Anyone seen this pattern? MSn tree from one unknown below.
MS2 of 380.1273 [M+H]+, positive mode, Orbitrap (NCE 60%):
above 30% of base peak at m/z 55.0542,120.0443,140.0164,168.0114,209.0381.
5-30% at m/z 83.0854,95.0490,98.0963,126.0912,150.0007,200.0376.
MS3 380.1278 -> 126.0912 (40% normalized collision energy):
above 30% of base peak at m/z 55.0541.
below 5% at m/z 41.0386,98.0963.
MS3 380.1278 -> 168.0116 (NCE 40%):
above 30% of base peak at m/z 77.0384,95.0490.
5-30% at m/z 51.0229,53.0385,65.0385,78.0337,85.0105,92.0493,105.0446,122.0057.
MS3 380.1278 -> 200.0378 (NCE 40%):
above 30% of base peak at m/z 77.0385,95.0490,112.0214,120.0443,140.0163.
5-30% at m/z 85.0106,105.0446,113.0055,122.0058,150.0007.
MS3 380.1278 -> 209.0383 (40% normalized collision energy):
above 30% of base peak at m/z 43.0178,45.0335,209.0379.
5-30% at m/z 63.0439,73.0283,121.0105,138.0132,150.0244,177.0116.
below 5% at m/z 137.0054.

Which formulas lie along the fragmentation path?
C17H22N3O5S+ -(C10H10N2O4S)-> C7H12NO+
C17H22N3O5S+ -(C10H16N2O3)-> C7H6NO2S+
C17H22N3O5S+ -(C9H12N2O2)-> C8H10NO3S+
formula: C17H21N3O5S
name: METHYL [3-(1-AZEPANYLCARBONYL)-4,4-DIOXIDO-1H-4,1,2-BENZOTHIADIAZIN-1-YL]ACETATE
smiles: COC(=O)CN1N=C(C(=O)N2CCCCCC2)S(=O)(=O)c2ccccc21
